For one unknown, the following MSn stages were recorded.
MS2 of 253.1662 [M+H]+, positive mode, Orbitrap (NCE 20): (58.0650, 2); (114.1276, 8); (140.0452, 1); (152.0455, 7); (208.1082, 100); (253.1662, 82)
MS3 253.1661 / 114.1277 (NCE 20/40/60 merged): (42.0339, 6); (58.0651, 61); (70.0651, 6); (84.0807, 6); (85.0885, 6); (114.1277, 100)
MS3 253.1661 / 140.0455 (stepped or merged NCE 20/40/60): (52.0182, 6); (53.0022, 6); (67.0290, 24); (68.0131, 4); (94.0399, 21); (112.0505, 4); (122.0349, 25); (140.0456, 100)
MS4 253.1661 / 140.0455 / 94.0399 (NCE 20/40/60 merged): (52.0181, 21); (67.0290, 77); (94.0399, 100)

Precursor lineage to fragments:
C12H21N4O2+, minus C5H5N3O2 gives C7H16N+
C12H21N4O2+, minus C7H15N gives C5H6N3O2+, minus CH2O2 gives C4H4N3+
1. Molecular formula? C12H20N4O2
2. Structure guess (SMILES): CN(C)CC(C)(C)CNc1ncc(C(=O)O)cn1
